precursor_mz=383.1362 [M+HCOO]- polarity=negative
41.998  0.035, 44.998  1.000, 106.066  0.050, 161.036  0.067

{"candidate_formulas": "C18H18N4O3 (+0.3 ppm), C11H23F4N2O3P (-0.7 ppm), C11H18N10OS (-1.7 ppm), C15H19FN4O4 (-3.1 ppm); 28 CHNOPSFCl formulas within 5 ppm", "formula": "C18H18N4O3", "fragments": "161.036 C8H5N2O2-; 106.066 C7H8N-; 41.998 CNO-", "smiles": "Cc1cccc(NC(=O)NCCn2nc(-c3ccco3)ccc2=O)c1", "instrument": "Orbitrap ID-X", "collision_energy": "60% (normalized)"}
